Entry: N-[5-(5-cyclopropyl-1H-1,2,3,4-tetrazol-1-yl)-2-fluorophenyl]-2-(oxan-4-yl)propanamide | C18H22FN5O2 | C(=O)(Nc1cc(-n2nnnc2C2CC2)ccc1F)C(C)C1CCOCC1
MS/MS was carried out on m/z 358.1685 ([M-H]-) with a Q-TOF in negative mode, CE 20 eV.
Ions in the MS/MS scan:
dominant [> 30 %]: 338.162 [C18H20N5O2-]; 358.169 [C18H21FN5O2-] | intermediate [5–30 %]: 172.064; 252.114; 295.134; 310.157 | minor [≤ 5 %]: 225.090
CCS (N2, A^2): 188.4
